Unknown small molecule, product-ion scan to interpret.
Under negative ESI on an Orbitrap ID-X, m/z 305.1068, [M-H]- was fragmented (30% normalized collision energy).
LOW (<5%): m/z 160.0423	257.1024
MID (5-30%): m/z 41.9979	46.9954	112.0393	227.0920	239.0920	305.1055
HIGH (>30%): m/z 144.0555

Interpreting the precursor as [M-H]- gives M = 305.1068 + 1.0073, i.e. 306.1141 Da.
Got 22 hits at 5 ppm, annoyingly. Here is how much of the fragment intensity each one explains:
C14H18N4O2S -3.2 ppm, 100%
C12H12F2N8 -4.0 ppm, 68%
C14H15FN4O3 +4.1 ppm, 93%
C14H15F5N2 -4.8 ppm, 68%
C12H17F3N4S +4.8 ppm, 73%
C14H15FN4O3 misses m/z 46.9954; C14H18N4O2S gets it as CH3S-.
The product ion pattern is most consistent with C14H18N4O2S (mass error -3.2 ppm, RDBE 8).
Fragment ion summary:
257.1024 C13H13N4O2-, loss of methanethiol (CH4S)
239.0920 C13H11N4O-, loss of CH6OS
227.0920 C12H11N4O-, loss of C2H6OS
144.0555 C8H6N3-, loss of C6H11NO2S
112.0393 C5H6NO2-, loss of C9H11N3S
46.9954 CH3S-, loss of C13H14N4O2
41.9979 CNO-, loss of C13H17N3OS; cyanate
Suggested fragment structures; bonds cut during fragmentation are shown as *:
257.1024 *CCC(CO)NC(=O)c1cc(-c2ccccn2)n[nH]1
239.0920 *CCC(C*)NC(=O)c1cc(-c2ccccn2)n[nH]1
144.0555 *c1cc(-c2ccccn2)n[nH]1
112.0393 *CCC(CO)NC(*)=O
Formula C14H18N4O2S - structure CSCCC(CO)NC(=O)c1cc(-c2ccccn2)n[nH]1.
